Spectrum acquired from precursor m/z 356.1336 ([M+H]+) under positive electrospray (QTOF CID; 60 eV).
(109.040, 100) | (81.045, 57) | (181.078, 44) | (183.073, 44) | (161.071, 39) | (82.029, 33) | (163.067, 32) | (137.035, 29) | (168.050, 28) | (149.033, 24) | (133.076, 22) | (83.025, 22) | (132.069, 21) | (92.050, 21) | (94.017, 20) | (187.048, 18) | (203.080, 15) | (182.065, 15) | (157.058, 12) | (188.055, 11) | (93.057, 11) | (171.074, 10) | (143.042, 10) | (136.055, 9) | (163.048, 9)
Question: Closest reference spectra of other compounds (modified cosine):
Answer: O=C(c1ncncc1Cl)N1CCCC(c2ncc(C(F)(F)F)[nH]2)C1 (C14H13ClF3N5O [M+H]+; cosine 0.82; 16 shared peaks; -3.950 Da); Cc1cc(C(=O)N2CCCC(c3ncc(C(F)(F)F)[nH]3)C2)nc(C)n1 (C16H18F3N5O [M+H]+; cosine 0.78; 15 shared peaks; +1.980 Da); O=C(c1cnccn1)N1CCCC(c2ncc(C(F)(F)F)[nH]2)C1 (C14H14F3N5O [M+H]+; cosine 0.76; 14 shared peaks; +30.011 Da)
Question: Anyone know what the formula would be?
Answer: C15H16F3N5O2
Question: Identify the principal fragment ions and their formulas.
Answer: 183.073 C9H9F2N2+; 161.071 C9H9N2O+; 109.040 C5H5N2O+
Question: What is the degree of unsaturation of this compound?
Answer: 9
Question: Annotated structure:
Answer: COc1ccc(C(=O)N2CCCC(c3ncc(C(F)(F)F)[nH]3)C2)nn1
